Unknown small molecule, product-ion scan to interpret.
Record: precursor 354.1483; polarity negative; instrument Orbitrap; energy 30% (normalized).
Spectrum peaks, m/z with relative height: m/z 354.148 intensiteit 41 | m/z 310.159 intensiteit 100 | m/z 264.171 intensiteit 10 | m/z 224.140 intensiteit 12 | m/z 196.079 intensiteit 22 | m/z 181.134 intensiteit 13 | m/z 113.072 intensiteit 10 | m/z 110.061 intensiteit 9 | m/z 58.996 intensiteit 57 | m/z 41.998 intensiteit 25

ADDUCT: [M-H]-
FORMULA: C16H25N3O4S
SMILES: O=C(NC1CSC(C(=O)O)C1)C1CCN(C(=O)N2CCCC2)CC1
